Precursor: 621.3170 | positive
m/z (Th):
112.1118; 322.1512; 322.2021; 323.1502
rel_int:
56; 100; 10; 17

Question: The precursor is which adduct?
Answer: [2M+Na]+
Question: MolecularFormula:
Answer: C17H21N3O2
Question: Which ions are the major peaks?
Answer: 112.1118 C7H14N+
Question: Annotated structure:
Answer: CCN1CCCC1CNC(=O)c1coc(-c2ccccc2)n1
Question: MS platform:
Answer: Bruker timsTOF Pro 2
Question: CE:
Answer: 60 eV
Question: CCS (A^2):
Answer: 257.9
